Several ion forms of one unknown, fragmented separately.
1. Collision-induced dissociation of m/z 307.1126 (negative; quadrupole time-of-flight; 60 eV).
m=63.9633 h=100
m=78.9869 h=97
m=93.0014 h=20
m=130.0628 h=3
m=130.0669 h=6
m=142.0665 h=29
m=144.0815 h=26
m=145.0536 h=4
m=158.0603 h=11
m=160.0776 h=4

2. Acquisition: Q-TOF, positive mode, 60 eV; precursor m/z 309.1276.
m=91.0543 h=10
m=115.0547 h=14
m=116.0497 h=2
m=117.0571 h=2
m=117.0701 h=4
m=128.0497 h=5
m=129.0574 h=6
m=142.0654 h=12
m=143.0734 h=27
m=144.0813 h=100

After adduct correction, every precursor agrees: 308.1199 from 307.1126 as [M-H]-, 308.1203 from 309.1276 as [M+H]+.
Question: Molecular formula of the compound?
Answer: C15H20N2O3S
Question: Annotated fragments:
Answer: from the [M-H]- precursor, 144.0815 C10H10N-; 142.0665 C10H8N-; 93.0014 C2H5O2S-; 78.9869 CH3O2S-; 63.9633 O2S-
Question: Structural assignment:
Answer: CCS(=O)(=O)CCNC(=O)Cc1c[nH]c2cc(C)ccc12
